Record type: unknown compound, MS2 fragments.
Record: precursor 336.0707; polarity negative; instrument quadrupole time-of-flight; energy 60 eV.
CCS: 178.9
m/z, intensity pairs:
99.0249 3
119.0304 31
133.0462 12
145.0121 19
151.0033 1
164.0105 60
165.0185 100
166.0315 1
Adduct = [M-H]-
Formula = C16H16FNO4S
Groups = carboxylic acid; amide; benzene ring; morpholine; thiophene; aryl fluoride
Smiles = C(C(=O)O)C1CN(C(=O)c2sc3ccc(F)cc3c2C)CCO1
